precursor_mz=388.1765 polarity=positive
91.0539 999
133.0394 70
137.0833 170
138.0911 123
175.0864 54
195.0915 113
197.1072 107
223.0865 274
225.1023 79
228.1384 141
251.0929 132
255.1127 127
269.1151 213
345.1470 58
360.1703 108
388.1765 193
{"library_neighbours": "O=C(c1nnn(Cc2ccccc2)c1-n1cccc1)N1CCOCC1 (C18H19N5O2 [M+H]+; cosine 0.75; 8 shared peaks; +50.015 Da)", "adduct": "[M+H]+", "candidate_formulas": "C22H21N5O2 (-0.8 ppm), C19H22FN5O3 (-3.7 ppm), C13H30ClN5O4S (-3.8 ppm); 40 CHNOPSFCl formulas within 5 ppm", "formula": "C22H21N5O2", "fragments": "251.0929 C14H11N4O+; 138.0911 C8H12NO+; 137.0833 C8H11NO+; 91.0539 C7H7+", "groups": "amide, methoxy, benzene ring", "smiles": "COc1ccc(C)cc1NC(=O)c1nnn(Cc2ccccc2)c1-n1cccc1", "instrument": "Orbitrap ID-X", "collision_energy": "NCE 20%"}
